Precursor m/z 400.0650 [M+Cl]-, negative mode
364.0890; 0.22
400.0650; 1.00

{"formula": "C17H20ClN3O2S", "neutral_losses": "ClH (hydrogen chloride) to 364.0890", "groups": "tertiary amine; urea; benzene ring; morpholine; thiophene; aryl chloride", "smiles": "O=C(NCC(c1cccs1)N1CCOCC1)Nc1cccc(Cl)c1", "instrument": "Orbitrap ID-X", "collision_energy": "15% (normalized)"}
